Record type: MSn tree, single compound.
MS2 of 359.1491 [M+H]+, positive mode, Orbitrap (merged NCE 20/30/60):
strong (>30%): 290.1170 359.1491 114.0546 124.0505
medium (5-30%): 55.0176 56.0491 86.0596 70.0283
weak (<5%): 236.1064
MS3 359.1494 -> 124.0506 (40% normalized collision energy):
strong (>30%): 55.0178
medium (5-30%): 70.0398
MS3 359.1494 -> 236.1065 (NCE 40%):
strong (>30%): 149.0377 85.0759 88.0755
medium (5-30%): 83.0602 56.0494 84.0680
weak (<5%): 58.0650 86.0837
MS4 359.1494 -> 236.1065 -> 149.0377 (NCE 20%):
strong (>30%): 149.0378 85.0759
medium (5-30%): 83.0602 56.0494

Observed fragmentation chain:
C13H23N6O4S+ -(C8H17N3O3S)-> C5H6N3O+
C13H23N6O4S+ -(C5H5N3O)-> C8H18N3O3S+ -(C4H9NO)-> C4H9N2O2S+
1. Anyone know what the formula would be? C13H22N6O4S
2. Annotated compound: 4-({4-[3-(1H-1,2,4-triazol-1-yl)propanoyl]-1-piperazinyl}sulfonyl)morpholine
3. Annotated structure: O=C(CCn1cncn1)N1CCN(S(=O)(=O)N2CCOCC2)CC1
